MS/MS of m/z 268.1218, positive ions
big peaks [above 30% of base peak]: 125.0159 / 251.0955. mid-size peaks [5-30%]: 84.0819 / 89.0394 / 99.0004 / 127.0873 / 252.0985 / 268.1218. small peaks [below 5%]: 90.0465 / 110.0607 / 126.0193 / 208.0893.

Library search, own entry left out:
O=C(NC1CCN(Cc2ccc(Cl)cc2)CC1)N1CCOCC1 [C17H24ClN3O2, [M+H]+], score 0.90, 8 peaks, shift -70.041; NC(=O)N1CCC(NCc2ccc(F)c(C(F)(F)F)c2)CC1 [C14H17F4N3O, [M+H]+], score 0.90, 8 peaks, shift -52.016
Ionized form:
[M+H]+
Mass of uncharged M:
267.1138
Anyone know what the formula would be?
C13H18ClN3O
Top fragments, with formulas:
251.0955 C13H16ClN2O+; 127.0873 C6H11N2O+; 125.0159 C7H6Cl+; 89.0394 C7H5+; 84.0819 C5H10N+
Losses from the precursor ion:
H3N (ammonia) to 251.0955
Identify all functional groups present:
secondary amine; urea; benzene ring; piperidine; aryl chloride
Structure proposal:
NC(=O)N1CCC(NCc2ccccc2Cl)CC1
MS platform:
Bruker timsTOF Pro 2
Which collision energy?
20/40/60 eV combined
Collision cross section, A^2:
157.3
